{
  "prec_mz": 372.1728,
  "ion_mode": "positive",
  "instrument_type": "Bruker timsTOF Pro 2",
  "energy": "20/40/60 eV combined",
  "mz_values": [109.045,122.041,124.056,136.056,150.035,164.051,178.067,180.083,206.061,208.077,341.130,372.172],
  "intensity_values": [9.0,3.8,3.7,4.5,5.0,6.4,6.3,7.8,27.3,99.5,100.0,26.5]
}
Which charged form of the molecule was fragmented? [M+H]+. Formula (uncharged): C20H22FN3O3. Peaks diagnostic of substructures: 109.045 = fluorobenzyl. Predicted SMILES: CNC(=O)c1ccc(C)c(NC(=O)c2ccc(N3CCOCC3)c(F)c2)c1.
